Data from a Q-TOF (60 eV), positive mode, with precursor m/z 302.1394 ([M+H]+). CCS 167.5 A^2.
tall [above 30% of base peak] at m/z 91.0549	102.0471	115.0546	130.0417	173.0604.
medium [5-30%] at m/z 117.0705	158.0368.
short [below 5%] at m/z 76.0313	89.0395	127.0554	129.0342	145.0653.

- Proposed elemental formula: C17H19NO4
- What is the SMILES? CCc1ccc2occ(C(=O)NC3C(=O)OCC3(C)C)c2c1
- Name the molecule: N-(4,4-dimethyl-2-oxooxolan-3-yl)-5-ethyl-1-benzofuran-3-carboxamide
